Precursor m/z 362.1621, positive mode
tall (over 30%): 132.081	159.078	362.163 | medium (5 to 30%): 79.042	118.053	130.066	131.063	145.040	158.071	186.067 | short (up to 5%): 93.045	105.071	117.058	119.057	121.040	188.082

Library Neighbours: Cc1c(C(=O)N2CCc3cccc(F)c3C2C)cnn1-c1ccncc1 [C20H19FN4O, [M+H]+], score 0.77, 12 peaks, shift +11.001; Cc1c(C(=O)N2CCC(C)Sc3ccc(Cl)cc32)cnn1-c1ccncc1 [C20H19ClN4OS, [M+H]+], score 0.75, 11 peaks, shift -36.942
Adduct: [M+H]+
Formula: C20H19N5O2
Fragments: 186.067 C10H8N3O+; 145.040 C8H5N2O+; 132.081 C9H10N+
Smiles: Cc1c(C(=O)N2CCc3ccccc3C2C(N)=O)cnn1-c1ccncc1
Instrument: Bruker timsTOF Pro 2
Collision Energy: 20/40/60 eV combined
Ccs: 195.2
